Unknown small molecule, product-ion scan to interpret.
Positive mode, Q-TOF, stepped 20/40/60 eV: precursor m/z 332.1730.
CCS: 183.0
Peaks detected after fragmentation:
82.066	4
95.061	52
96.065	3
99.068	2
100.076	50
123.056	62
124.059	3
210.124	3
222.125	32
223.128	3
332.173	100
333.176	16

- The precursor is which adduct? [M+H]+
- Neutral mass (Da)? 331.1644
- Fragment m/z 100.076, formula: C5H10NO+
- Name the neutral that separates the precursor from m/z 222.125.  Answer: C5H6N2O
- Neutral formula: C16H21N5O3
- Inferred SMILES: CC1OCCN(C(=O)Cc2ccnn2C)C1c1nc(C2CC2)no1
